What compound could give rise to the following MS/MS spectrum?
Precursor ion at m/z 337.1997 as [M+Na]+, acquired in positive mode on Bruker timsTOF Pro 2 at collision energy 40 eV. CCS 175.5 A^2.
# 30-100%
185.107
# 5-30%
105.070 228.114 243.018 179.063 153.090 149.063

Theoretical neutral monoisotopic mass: 314.2107. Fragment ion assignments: 185.107 C12H13N2+. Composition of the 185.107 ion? C12H13N2+. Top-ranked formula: C18H26N4O. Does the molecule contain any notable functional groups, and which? methoxy; secondary amine; aniline nitrogen; benzene ring; piperidine; pyrazole. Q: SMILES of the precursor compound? COc1cccc(N2CCC(NCc3c(C)n[nH]c3C)CC2)c1.
